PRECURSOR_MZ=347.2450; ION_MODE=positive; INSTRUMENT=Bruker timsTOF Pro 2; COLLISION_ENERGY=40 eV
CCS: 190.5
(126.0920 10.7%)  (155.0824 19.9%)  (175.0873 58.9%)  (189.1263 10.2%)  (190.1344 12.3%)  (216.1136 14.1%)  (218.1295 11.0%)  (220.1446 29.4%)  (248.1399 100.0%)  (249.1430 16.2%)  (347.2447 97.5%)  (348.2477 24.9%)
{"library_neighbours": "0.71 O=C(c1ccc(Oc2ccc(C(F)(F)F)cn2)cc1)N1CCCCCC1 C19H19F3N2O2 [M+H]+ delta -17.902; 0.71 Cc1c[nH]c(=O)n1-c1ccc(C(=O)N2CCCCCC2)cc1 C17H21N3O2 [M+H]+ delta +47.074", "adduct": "[M+H]+", "candidate_formulas": "C16H31FN4O3 (-0.9 ppm), C19H30N4O2 (+2.4 ppm), C9H28F2N10O2 (+3.6 ppm), C14H31ClN8 (+4.9 ppm), C17H29F3N4 (+9.5 ppm); 16 CHNOPSFCl formulas within 10 ppm", "formula": "C19H30N4O2", "rdbe": "7", "smiles": "COCc1nc(C)cc(N2CCCC(C(=O)N3CCC(C)CC3)C2)n1"}
